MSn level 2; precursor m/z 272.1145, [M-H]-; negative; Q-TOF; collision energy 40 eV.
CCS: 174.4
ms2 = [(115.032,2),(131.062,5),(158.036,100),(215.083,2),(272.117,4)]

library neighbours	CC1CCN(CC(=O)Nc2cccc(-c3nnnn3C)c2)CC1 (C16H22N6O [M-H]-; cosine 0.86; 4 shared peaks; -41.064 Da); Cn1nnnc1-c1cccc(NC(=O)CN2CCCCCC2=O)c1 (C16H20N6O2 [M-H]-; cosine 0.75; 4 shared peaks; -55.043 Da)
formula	C13H15N5O2
smiles	Cn1nnnc1-c1cccc(NC(=O)C2CCCO2)c1
